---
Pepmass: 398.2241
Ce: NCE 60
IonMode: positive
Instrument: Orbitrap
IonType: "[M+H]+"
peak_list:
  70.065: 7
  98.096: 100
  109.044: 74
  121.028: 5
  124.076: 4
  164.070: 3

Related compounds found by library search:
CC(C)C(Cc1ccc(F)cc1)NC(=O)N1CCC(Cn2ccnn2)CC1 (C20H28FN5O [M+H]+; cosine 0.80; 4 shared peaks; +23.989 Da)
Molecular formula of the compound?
C23H28FN3O2
What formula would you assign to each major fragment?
109.044 C7H6F+; 98.096 C6H12N+; 70.065 C4H8N+
Give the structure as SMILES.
CC1(C(=O)NCc2ccc(F)cc2)CCCN(C(=O)NCCc2ccccc2)C1
Compound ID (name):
N3-[(4-FLUOROPHENYL)METHYL]-3-METHYL-N1-(2-PHENYLETHYL)PIPERIDINE-1,3-DICARBOXAMIDE
